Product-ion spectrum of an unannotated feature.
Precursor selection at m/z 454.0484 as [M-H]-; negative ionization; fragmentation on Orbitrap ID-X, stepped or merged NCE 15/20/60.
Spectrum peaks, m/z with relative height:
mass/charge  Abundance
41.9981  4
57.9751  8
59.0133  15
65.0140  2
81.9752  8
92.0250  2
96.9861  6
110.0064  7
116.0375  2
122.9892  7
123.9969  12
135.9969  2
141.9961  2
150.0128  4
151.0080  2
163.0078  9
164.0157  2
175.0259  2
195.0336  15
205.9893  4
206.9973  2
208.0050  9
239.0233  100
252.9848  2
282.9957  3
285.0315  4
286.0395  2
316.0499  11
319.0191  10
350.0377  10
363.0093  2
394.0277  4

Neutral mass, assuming [M-H]-: 454.0484 + 1.0073 = 455.0557 Da.
Against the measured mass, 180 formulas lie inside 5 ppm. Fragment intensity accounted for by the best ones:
C13H15F2N5O9S -0.4 ppm, 95%
C15H18ClF3N5O2PS -0.6 ppm, 96%
C17H10FN9O4S -0.8 ppm, 100%
C13H14F4N7O3PS +0.9 ppm, 100%
C16H17N5O7S2 -2.8 ppm, 100%
Equal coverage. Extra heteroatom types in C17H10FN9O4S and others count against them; C16H17N5O7S2 stands (-2.8 ppm, RDBE 11).
Going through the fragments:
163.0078 C6H3N4S-, loss of C10H13NO7S
123.9969 C4H2N3S-, loss of C12H14N2O7S
122.9892 C4HN3S-, loss of C12H15N2O7S
110.0064 C5H4NS-, loss of C11H12N4O7S
96.9861 C3HN2S-, loss of C13H15N3O7S
81.9752 C3NS-, loss of C13H16N4O7S
59.0133 C2H3O2-, loss of C14H13N5O5S2; acetate or sugar cross-ring ion
57.9751 CNS-, loss of C15H16N4O7S
41.9981 CNO-, loss of C15H16N4O6S2; cyanate
Here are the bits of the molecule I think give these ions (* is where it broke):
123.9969 *N=C(*)c1csc(N)n1
122.9892 *N=C(*)c1csc(N)n1
96.9861 *c1csc(N)n1
81.9752 *c1csc(*)n1
Biosynthetic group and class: Amino acids and Peptides; β-lactams
Documented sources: Melodinus khasianus, Melodinus cochinchinensis
What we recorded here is cefotaxime, with formula C16H17N5O7S2 and SMILES CON=C(C(=O)NC1C(=O)N2C(C(=O)O)=C(COC(C)=O)CSC12)c1csc(N)n1.
